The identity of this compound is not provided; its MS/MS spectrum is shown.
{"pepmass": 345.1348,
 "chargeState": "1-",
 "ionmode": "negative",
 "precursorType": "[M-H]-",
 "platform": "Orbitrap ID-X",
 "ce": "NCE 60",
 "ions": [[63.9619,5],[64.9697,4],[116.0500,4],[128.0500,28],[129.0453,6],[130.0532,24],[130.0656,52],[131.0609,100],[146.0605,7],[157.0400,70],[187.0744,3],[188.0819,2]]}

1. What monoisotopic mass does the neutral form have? 346.1430
2. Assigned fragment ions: 157.0400 C9H5N2O-; 131.0609 C8H7N2-; 130.0656 C9H8N-
3. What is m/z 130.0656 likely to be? C9H8N-
4. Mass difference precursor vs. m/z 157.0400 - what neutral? C11H12N2O
5. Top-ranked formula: C20H18N4O2
6. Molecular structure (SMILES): CNC(=O)c1cc2cc(NC(=O)Cc3c[nH]c4ccccc34)ccc2[nH]1
